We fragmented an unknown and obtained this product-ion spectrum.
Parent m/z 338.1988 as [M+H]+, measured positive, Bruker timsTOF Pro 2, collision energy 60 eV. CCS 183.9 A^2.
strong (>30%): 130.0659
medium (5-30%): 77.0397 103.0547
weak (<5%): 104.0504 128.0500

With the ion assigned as [M+H]+, the free molecule has mass 338.1988 - 1.0073 = 337.1915.
Taking C19H23N5O from the 21 candidates at 10 ppm (+3.7 ppm error, RDBE 11).
Explained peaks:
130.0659 C9H8N+, loss of C10H16N4O
104.0504 C7H6N+, loss of C12H18N4O
103.0547 C8H7+, loss of C11H17N5O
77.0397 C6H5+, loss of C13H19N5O; phenyl
The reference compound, Cc1cc(CN2CCC(C3CC3)C2c2n[nH]c(=O)n2C)ccc1C#N, has the formula C19H23N5O.
